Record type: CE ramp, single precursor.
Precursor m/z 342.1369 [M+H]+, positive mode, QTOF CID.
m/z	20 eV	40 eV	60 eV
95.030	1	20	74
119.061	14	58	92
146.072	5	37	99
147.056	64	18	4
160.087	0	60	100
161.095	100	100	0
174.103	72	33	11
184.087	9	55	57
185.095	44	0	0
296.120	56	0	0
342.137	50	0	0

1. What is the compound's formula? C17H16FN5O2
2. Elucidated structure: CCc1nnnn1-c1ccccc1NC(=O)COc1ccccc1F
3. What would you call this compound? N-[2-(5-ethyl-1H-1,2,3,4-tetrazol-1-yl)phenyl]-2-(2-fluorophenoxy)acetamide
